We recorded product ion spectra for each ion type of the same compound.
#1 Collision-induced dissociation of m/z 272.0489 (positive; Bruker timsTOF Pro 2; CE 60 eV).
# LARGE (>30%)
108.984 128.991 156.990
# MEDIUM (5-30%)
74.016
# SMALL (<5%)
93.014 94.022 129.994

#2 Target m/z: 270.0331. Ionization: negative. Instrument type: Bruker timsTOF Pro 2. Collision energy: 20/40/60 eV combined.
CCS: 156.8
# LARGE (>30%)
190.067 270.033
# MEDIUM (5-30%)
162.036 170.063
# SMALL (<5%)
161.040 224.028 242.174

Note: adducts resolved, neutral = 271.0416 from 272.0489 as [M+H]+, 271.0404 from 270.0331 as [M-H]-.
Q: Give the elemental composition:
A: C12H11ClFNO3
Q: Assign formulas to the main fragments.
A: from the [M-H]- precursor, 190.067 C11H9FNO-, 162.036 C9H5FNO-, 161.040 C10H6FO-
Q: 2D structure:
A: O=C(O)C1CCCN1C(=O)c1ccc(F)cc1Cl
